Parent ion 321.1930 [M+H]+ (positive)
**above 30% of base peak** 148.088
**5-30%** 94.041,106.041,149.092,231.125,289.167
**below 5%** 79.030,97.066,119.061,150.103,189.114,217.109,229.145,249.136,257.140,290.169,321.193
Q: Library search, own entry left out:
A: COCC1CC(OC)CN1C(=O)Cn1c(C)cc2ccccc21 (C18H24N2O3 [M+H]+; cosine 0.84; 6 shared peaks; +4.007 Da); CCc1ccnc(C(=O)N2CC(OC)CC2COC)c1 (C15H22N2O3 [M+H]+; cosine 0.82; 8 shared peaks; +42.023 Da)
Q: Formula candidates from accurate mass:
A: C16H24N4O3 (+2.8 ppm), C15H29ClN2O3 (-3.0 ppm), C16H32O2S2 (+4.2 ppm), C9H21FN10O2 (+7.6 ppm), C13H28N4O3S (-7.8 ppm); 19 CHNOPSFCl formulas within 10 ppm
Q: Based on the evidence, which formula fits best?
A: C16H24N4O3
Q: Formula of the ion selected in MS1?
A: C16H25N4O3+
Q: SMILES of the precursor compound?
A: COCC1CC(OC)CN1C(=O)c1ccnc(N2CCCC2)n1
Q: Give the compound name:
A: 4-[(2S,4R)-4-methoxy-2-(methoxymethyl)pyrrolidine-1-carbonyl]-2-(pyrrolidin-1-yl)pyrimidine
Q: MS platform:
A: Bruker timsTOF Pro 2
Q: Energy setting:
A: 40 eV
Q: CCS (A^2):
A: 177.5
